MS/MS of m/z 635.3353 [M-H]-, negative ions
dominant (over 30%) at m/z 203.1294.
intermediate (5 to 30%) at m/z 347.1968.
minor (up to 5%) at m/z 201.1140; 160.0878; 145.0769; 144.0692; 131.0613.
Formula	C38H40N10
Smiles	Cc1ccc2nc(CN(CCN(Cc3nc4ccc(C)cc4[nH]3)Cc3nc4ccc(C)cc4[nH]3)Cc3nc4ccc(C)cc4[nH]3)[nH]c2c1
Instrument	Orbitrap ID-X
Collision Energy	NCE 60
